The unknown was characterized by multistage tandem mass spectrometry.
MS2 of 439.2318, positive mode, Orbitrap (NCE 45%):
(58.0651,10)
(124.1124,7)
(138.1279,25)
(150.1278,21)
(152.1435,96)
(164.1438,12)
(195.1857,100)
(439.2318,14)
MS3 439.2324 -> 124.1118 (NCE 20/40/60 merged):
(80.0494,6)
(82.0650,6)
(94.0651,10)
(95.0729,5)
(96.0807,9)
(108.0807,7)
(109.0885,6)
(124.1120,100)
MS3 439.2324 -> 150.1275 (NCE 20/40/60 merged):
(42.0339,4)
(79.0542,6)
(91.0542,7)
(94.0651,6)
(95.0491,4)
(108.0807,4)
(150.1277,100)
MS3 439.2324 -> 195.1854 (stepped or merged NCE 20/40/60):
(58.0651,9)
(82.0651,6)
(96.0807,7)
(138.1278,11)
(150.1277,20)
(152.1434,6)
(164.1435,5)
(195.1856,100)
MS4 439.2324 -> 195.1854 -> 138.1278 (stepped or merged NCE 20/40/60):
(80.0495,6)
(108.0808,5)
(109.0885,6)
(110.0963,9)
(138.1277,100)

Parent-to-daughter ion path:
C22H30F3N4O2+ -(C14H16F3N3O2)-> C8H14N+
C22H30F3N4O2+ -(C12H14F3N3O2)-> C10H16N+
C22H30F3N4O2+ -(C10H7F3N2O2)-> C12H23N2+ -(C3H7N)-> C9H16N+
Which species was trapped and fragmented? [M+H]+
Which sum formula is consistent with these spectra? C22H29F3N4O2
Q: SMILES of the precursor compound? CC(C(=O)N1CC(=O)Nc2cc(C(F)(F)F)ccc21)N1CCCC2(CCN(C)CC2)C1
